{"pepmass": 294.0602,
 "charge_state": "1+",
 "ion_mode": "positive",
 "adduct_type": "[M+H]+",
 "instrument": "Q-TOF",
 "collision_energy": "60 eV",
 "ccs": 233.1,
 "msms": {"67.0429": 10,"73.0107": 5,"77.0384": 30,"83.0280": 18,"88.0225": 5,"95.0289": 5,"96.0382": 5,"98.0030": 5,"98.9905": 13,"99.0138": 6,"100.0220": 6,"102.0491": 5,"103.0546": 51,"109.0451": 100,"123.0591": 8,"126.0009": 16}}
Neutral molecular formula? C14H12FNO3S. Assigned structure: O=C(CCc1ccc(F)cc1)Nc1cc(C(=O)O)cs1.
